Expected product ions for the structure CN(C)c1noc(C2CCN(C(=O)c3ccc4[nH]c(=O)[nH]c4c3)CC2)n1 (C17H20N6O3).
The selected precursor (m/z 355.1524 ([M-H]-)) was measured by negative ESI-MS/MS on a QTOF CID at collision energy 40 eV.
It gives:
strong (>30%): 132.032 150.067 152.083 214.063 242.094 310.095
medium (5-30%): 95.026 136.051 146.049 160.027 188.047 240.078 267.089 269.104 312.111 355.154
Collision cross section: 199.9
